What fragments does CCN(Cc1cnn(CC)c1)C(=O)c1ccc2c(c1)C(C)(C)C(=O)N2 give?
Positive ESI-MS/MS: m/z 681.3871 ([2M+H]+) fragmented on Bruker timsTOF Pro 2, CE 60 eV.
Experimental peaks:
{"peak_list": [[81.044, 5], [109.076, 58], [188.072, 100]]}
CCS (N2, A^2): 264.8
